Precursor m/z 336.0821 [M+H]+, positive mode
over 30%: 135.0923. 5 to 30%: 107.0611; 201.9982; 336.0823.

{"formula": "C14H18BrN5", "groups": "pyrazole, pyrimidine, aryl bromide", "smiles": "Cc1nc(C)c(Br)c(NCc2cnn3c2CCCC3)n1", "instrument": "Bruker timsTOF Pro 2", "collision_energy": "20/40/60 eV combined", "ccs": "174.8"}
